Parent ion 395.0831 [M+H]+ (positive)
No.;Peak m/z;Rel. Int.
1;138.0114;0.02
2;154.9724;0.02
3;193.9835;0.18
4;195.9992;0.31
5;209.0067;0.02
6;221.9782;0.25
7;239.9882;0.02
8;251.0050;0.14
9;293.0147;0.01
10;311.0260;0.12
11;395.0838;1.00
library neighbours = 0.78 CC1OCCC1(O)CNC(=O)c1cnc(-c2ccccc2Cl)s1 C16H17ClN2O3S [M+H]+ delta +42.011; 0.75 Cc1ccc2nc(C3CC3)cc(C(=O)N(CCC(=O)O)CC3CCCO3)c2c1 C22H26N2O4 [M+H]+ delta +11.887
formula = C18H19ClN2O4S
fragments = 311.0260 C13H12ClN2O3S+, 251.0050 C11H8ClN2OS+, 221.9782 C10H5ClNOS+, 195.9992 C9H7ClNS+, 193.9835 C9H5ClNS+
rdbe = 10
smiles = C(CN(C(=O)c1cnc(-c2ccccc2Cl)s1)C1CCOCC1)C(=O)O
instrument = Bruker timsTOF Pro 2
collision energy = 20/40/60 eV combined
ccs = 193.0
